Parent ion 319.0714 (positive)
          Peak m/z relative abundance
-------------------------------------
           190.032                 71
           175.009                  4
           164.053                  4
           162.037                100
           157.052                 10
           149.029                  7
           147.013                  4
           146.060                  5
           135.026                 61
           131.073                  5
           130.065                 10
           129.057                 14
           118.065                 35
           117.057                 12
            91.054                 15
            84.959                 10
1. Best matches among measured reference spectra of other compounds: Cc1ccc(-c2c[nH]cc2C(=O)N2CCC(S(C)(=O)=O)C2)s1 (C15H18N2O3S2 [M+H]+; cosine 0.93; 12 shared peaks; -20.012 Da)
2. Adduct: [M+H]+
3. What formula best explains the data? C13H13F3N2O2S
4. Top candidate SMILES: C(=O)(NCC(O)C(F)(F)F)c1c[nH]cc1-c1ccc(C)s1
5. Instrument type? Orbitrap ID-X
6. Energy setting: NCE 60%
